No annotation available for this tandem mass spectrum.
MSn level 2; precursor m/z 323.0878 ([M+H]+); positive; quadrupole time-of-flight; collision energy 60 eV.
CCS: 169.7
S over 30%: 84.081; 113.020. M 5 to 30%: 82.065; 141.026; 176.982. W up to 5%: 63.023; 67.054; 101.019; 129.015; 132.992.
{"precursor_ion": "C12H17F2N2O4S+", "formula": "C12H16F2N2O4S", "name": "(2S)-6-amino-2-(2,3-difluorobenzenesulfonamido)hexanoic acid", "smiles": "OC(=O)C(CCCCN)NS(=O)(=O)c1cccc(F)c1F"}
